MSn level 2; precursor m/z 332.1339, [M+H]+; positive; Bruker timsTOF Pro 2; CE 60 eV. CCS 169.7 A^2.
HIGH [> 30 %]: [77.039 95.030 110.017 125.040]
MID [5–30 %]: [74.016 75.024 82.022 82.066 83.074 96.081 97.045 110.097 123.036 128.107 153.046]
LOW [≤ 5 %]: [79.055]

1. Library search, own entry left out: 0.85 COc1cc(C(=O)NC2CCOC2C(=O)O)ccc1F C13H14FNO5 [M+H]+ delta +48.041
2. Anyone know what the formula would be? C15H22FNO4S
3. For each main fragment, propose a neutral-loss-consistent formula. 125.040 C7H6FO+; 110.097 C7H12N+; 110.017 C6H3FO+; 95.030 C6H4F+; 83.074 C5H9N+
4. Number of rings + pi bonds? 5
5. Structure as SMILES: COCC1CCCCN(S(=O)(=O)c2ccc(F)c(OC)c2)C1
